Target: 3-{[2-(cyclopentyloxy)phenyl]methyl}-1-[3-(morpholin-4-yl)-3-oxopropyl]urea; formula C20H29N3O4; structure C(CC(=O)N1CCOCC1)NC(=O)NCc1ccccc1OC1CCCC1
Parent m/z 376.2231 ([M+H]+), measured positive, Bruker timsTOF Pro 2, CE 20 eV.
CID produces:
{[107.049, 32] C7H7O+; [142.086, 4] C7H12NO2+; [159.114, 100] C7H15N2O2+; [175.113, 50] C12H15O+; [185.093, 14] C8H13N2O3+; [192.139, 5] C12H18NO+; [289.155, 21] C16H21N2O3+; [376.224, 19] C20H30N3O4+}
